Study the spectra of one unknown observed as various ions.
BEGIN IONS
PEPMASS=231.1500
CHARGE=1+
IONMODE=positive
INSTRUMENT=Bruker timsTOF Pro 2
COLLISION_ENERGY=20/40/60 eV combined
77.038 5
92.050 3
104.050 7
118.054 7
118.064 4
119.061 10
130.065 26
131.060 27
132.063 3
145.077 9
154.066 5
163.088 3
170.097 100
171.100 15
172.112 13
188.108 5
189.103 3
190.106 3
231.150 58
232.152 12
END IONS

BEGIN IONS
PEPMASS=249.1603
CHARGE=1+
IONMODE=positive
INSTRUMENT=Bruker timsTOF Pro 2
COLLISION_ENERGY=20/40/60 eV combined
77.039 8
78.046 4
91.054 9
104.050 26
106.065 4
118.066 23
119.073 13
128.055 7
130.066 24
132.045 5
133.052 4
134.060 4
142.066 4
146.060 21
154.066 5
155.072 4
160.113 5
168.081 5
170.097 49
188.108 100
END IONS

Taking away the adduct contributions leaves 248.1533 from 231.1500 as [M+H-H2O]+, 248.1530 from 249.1603 as [M+H]+.
What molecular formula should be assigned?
C14H20N2O2
Identify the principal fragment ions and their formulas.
from the [M+H]+ precursor, 188.108 C12H14NO+; 170.097 C12H12N+; 130.066 C9H8N+; 118.066 C8H8N+; 104.050 C7H6N+
Name:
N-(2-hydroxyethyl)-2-[(pent-4-en-1-yl)amino]benzamide
Suggested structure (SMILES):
C=CCCCNc1ccccc1C(=O)NCCO
